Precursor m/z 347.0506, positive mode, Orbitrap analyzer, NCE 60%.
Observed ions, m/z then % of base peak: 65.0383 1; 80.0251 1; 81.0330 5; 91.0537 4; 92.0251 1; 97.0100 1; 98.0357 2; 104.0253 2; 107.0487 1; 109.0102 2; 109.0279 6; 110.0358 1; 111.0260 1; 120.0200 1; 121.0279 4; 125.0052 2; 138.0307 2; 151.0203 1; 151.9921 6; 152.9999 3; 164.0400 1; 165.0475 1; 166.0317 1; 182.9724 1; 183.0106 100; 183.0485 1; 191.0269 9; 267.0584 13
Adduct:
[M+H]+
Suggest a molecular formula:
C16H14N2O3S2
Structure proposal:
Cc1nc2cc(NC(=O)c3ccccc3S(C)(=O)=O)ccc2s1
